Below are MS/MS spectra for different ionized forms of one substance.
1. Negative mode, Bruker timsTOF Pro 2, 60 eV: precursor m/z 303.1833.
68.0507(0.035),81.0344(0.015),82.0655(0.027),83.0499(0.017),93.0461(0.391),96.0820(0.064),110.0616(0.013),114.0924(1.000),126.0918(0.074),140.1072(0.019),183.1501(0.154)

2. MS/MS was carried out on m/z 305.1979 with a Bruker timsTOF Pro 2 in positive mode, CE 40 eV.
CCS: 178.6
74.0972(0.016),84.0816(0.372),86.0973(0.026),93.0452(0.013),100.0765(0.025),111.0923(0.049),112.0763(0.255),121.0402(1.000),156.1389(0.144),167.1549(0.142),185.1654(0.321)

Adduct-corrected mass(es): 304.1906 from 303.1833 as [M-H]-; 304.1906 from 305.1979 as [M+H]+.
{"formula": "C16H24N4O2", "fragments": "from the [M+H]+ precursor, 185.1654 C10H21N2O+, 156.1389 C9H18NO+, 121.0402 C6H5N2O+, 112.0763 C6H10NO+, 84.0816 C5H10N+", "smiles": "CC(C)CNC(=O)C1CCCN(C(=O)Nc2ccncc2)C1", "name": "N3-(2-methylpropyl)-N1-(pyridin-4-yl)piperidine-1,3-dicarboxamide"}
